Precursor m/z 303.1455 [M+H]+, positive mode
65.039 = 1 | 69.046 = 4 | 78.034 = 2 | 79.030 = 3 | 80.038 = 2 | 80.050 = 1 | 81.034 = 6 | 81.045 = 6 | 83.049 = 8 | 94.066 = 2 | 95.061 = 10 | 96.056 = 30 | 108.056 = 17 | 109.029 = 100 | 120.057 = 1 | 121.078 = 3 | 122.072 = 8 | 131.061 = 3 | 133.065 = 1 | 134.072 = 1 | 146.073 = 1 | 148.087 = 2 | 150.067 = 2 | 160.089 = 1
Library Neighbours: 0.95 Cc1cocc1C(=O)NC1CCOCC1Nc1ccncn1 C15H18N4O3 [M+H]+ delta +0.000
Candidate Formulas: C15H18N4O3 (+1.1 ppm), C11H22F3N2O2P (+3.7 ppm), C9H23ClN4O5 (+8.4 ppm); 33 CHNOPSFCl formulas within 10 ppm
Formula: C15H18N4O3
Fragments: 109.029 C6H5O2+; 108.056 C5H6N3+; 96.056 C4H6N3+
Smiles: c1cc(NC2COCCC2NC(=O)c2occc2C)ncn1
Instrument: Bruker timsTOF Pro 2
Collision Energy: 60 eV
Ccs: 175.3
